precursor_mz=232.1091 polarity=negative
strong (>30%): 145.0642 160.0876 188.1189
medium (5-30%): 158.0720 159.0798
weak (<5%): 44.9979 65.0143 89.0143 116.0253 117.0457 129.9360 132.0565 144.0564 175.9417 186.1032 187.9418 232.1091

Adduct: [M-H]-
Candidate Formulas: C12H15N3O2 (-0.2 ppm), C7H16ClN7 (+3.5 ppm)
Formula: C12H15N3O2
Smiles: c1(C)nn(CC)c2nc(CC)cc(C(=O)O)c12
Instrument: Orbitrap ID-X, MSn scans merged into one pseudo-MS2
Collision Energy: merged NCE 15/20/40/60
